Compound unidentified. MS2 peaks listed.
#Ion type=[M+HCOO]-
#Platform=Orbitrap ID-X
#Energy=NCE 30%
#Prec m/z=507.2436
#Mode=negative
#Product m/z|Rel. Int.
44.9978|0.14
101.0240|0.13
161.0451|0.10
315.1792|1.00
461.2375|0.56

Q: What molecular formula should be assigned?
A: C22H38O10
Q: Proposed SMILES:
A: CC1OC(OCC2OC(OCC3CCC4CC3C4(C)C)C(O)C(O)C2O)C(O)C(O)C1O
